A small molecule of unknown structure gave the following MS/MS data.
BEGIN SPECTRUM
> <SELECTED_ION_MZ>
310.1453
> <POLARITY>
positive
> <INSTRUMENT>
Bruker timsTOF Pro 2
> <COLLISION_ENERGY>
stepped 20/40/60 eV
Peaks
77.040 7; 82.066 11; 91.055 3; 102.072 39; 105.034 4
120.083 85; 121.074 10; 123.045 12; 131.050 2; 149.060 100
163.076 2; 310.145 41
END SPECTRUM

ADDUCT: [M+H]+
PRECURSOR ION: C16H21FNO4+
FORMULA: C16H20FNO4
RDBE: 7
SMILES: c1cc(CCC(=O)N2CC(F)CC2CO)cc2c1OCCO2
